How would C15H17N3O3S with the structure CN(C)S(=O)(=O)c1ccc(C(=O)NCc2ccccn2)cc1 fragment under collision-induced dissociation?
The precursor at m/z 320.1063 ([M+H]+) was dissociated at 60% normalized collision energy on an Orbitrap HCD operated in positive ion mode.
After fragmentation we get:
strong (>30%): 110.060 148.075
medium (5-30%): 65.038 92.016 [C2H6NOS+] 92.049 [C6H6N+] 120.080 212.038 [C9H10NO3S+]
weak (<5%): 42.034 [C2H4N+] 79.054 [C6H7+] 105.033 [C7H5O+]
